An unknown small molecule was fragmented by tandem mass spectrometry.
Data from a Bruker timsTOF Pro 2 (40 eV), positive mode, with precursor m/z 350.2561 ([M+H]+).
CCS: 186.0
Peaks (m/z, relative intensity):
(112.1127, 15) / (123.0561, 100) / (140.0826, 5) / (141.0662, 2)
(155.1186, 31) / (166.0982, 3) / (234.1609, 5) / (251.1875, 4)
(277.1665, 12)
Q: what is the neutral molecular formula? C18H31N5O2. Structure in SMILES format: CC(C)(C)NC(=O)NC(C)C1CCCN(C(=O)c2c[nH]c(CC)n2)C1.
